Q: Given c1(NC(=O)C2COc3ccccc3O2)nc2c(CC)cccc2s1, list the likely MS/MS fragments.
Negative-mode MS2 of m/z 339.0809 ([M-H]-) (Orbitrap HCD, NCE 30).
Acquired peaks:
moz = 93.034; h = 6; assignment = C6H5O-
moz = 109.029; h = 3; assignment = C6H5O2-
moz = 121.029; h = 76; assignment = C7H5O2-
moz = 149.023; h = 63; assignment = C8H5O3-
moz = 177.048; h = 100; assignment = C9H9N2S-
moz = 339.080; h = 33; assignment = C18H15N2O3S-
